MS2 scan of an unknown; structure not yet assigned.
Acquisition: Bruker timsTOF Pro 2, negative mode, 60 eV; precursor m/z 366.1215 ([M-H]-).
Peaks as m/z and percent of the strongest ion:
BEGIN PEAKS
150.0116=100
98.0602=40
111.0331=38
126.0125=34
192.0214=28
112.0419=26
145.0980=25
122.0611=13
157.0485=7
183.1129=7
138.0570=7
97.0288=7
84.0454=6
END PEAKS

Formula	C17H22ClN3O4
Smiles	CN(C)CCN(CC(=O)O)C(=O)C1CC(=O)N(c2ccc(Cl)cc2)C1
